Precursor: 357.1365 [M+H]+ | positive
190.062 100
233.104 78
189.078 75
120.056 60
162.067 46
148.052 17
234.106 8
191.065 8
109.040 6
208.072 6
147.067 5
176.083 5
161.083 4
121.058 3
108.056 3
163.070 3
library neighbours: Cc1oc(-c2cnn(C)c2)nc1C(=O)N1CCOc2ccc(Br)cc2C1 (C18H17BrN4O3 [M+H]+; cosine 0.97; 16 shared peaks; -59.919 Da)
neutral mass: 356.1285
candidate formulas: C18H17FN4O3 (+2.1 ppm), C15H22Cl2N6 (+2.6 ppm), C16H25N2O3PS (-8.8 ppm); 81 CHNOPSFCl formulas within 10 ppm
formula: C18H17FN4O3
smiles: Cc1oc(-c2cnn(C)c2)nc1C(=O)N1CCOc2cccc(F)c2C1
instrument: Bruker timsTOF Pro 2
collision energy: 40 eV
ccs: 180.0
